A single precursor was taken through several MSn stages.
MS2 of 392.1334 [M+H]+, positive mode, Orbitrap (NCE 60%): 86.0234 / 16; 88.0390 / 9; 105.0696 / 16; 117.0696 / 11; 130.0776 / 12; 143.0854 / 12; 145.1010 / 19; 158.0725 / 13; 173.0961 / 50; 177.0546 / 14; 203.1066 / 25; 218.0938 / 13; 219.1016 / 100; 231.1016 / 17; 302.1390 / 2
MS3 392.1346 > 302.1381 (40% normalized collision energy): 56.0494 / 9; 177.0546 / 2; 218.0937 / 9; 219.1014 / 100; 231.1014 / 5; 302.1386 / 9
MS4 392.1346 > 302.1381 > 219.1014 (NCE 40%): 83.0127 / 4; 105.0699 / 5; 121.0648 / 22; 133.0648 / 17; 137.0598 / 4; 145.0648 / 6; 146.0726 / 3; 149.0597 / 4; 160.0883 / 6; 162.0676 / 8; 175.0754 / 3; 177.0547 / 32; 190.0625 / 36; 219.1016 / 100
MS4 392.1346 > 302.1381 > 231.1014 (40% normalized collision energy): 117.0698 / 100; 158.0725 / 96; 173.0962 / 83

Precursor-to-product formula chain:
C19H22NO8+ -(C2H2O4)-> C17H20NO4+ -(C4H5NO)-> C13H15O3+
C19H22NO8+ -(C2H2O4)-> C17H20NO4+ -(C3H5NO)-> C14H15O3+
Which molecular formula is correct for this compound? C19H21NO8
Q: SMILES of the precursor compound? CCCc1cc(=O)oc2c(C)c(OCC(=O)NC(CC(=O)O)C(=O)O)ccc12
Give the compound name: EiM07-16913
